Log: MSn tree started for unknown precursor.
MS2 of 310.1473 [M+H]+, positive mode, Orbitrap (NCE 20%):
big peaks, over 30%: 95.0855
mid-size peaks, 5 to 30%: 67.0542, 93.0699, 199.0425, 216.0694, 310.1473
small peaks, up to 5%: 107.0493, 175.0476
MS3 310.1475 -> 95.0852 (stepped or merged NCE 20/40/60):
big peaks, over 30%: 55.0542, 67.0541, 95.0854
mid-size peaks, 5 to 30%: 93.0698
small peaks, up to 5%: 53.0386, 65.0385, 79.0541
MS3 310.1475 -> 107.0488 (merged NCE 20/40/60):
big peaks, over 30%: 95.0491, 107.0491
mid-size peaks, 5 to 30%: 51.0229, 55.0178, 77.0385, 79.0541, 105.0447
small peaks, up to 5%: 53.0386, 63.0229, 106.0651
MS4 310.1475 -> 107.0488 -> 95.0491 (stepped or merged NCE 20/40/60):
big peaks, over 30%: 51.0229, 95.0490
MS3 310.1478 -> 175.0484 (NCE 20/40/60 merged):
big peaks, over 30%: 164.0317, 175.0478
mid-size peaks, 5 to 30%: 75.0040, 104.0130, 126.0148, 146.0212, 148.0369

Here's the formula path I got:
C16H24NO3S+ -(C9H13NO3S)-> C7H11+
Formula	C16H23NO3S
Smiles	O=S(=O)(CCO)c1ccc(CNC2CCC23CCC3)cc1
